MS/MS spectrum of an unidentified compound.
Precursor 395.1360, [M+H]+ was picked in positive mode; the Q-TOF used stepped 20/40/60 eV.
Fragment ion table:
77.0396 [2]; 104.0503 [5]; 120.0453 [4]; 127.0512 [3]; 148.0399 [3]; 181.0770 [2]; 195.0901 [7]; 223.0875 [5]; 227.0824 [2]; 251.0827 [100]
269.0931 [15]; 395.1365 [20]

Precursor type [M+H]+; M(neutral) = 395.1360 - 1.0073 = 394.1287 Da.
Within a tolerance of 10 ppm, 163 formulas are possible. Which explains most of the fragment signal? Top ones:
C13H15F5N8O -0.4 ppm, 100%
C13H18N10O3S +0.8 ppm, 100%
C20H18N4O5 +2.5 ppm, 100%
Candidate C20H18N4O5 preferred (+2.5 ppm, RDBE 14); candidates such as C13H15F5N8O achieve the same coverage only with more heteroatom kinds.
Here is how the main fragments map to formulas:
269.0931 C15H13N2O3+, loss of C5H6N2O2
251.0827 C15H11N2O2+, loss of C5H8N2O3
223.0875 C14H11N2O+, loss of C6H8N2O4
127.0512 C5H7N2O2+, loss of C15H12N2O3
These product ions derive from Cc1ccc(-c2nn(-c3ccccc3)cc2C(=O)OCC(=O)N2CCNC2=O)o1, molecular formula C20H18N4O5.
